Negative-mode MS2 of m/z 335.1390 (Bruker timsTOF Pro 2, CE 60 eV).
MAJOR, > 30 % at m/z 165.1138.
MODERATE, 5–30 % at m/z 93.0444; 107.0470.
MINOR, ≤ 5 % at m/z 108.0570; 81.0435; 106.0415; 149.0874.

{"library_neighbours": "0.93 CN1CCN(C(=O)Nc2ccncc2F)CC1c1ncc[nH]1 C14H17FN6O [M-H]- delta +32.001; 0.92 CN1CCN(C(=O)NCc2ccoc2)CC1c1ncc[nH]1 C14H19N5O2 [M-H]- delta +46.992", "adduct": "[M+Cl]-", "neutral_mass": "300.1699", "candidate_formulas": "C15H20N6O (-0.9 ppm), C9H22F2N6O3 (-8.5 ppm), C14H27ClF2O2 (+9.4 ppm); 21 CHNOPSFCl formulas within 10 ppm", "formula": "C15H20N6O", "smiles": "Cc1ccncc1NC(=O)N1CCN(C)C(c2ncc[nH]2)C1", "name": "3-(1H-imidazol-2-yl)-4-methyl-N-(4-methylpyridin-3-yl)piperazine-1-carboxamide"}
